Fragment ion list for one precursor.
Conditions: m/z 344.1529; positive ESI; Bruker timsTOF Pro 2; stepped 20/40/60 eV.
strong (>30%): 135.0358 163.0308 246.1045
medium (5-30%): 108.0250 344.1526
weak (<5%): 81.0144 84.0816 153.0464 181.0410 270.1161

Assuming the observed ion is [M+H]+, M is 344.1529 - 1.0073 = 343.1456 Da.
10 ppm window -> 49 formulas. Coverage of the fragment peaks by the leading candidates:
C9H25N7O3S2 -1.2 ppm, 99%
C17H18FN5O2 +3.4 ppm, 100%
C12H19ClFN9 +5.9 ppm, 99%
Best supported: C17H18FN5O2, mass error +3.4 ppm, RDBE 11.
Fragment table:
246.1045 C13H13FN3O+, loss of C4H6N2O
163.0308 C8H4FN2O+, loss of C9H15N3O
135.0358 C7H4FN2+, loss of C10H15N3O2
Interpreted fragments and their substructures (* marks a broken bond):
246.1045 *C1CCCCN1C(=O)c1cc(F)cc2[nH]cnc12
163.0308 *C(=O)c1cc(F)cc2[nH]cnc12
135.0358 *c1cc(F)cc2[nH]cnc12
Identified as CCc1nc(C2CCCCN2C(=O)c2cc(F)cc3[nH]cnc23)no1 (molecular formula C17H18FN5O2).
